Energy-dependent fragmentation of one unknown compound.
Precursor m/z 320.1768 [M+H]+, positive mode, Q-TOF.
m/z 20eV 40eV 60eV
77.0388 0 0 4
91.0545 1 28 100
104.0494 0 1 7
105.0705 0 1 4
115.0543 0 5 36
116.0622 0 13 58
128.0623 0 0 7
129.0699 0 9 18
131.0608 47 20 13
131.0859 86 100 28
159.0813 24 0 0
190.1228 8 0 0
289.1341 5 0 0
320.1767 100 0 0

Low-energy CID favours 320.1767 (C20H22N3O+), whereas high-energy CID favours 91.0545 (C7H7+).
{"fragments": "159.0813 C11H11O+, 131.0859 C10H11+, 131.0608 C8H7N2+, 129.0699 C10H9+, 116.0622 C9H8+, 115.0543 C9H7+, 91.0545 C7H7+", "formula": "C20H21N3O", "smiles": "Cc1cccc(C2(C(=O)N(C)Cc3nc4ccccc4[nH]3)CC2)c1"}
